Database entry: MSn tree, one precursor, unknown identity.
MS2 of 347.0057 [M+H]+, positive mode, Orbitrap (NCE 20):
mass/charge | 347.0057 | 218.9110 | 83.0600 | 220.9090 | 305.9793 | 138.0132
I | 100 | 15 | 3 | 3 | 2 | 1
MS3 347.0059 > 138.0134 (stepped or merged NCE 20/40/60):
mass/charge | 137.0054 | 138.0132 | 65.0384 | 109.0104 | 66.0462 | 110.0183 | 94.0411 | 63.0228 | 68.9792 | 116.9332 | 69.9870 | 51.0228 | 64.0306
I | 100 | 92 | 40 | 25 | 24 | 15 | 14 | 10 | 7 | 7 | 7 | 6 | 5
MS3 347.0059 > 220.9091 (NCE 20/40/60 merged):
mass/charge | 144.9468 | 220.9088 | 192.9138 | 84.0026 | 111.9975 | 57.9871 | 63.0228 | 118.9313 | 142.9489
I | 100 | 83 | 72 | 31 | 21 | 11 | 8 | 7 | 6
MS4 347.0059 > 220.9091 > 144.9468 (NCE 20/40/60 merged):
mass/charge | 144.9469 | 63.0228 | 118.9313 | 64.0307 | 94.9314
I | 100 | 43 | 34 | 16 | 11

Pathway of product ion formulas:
C12H16BrN2O3S+ -(C5H10BrN2O2)-> C7H6OS+
1. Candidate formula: C12H15BrN2O3S
2. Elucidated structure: CCOc1ccc(Br)cc1S(=O)(=O)N1CCN=C1C
